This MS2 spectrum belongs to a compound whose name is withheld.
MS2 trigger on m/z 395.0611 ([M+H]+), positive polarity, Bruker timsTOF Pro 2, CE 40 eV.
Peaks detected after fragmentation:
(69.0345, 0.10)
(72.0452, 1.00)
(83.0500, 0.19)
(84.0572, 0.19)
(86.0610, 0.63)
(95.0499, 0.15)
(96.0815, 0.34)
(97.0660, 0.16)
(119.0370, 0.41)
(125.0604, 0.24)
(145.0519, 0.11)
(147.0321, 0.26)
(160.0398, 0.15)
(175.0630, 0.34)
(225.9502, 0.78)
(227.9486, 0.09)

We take [M+H]+, so the intact neutral weighs 395.0611 - 1.0073 = 394.0538 Da.
Elemental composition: C17H19BrN2O4, +2.5 ppm, RDBE 9.
Explained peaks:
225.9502 C8H5BrNO2+, loss of C9H15NO2
175.0630 C10H9NO2+, loss of C7H11BrNO2
125.0604 C7H9O2+, loss of C10H11BrN2O2
119.0370 C7H5NO+, loss of C10H15BrNO3
96.0815 C6H10N+, loss of C11H10BrNO4
86.0610 C4H8NO+, loss of C13H12BrNO3
84.0572 C5H8O+, loss of C12H12BrN2O3
83.0500 C5H7O+, loss of C12H13BrN2O3
72.0452 C3H6NO+, loss of C14H14BrNO3
The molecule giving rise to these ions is CCOc1cc(C#N)cc(Br)c1OCC(=O)N1CC(O)(C2CC2)C1 (C17H19BrN2O4).
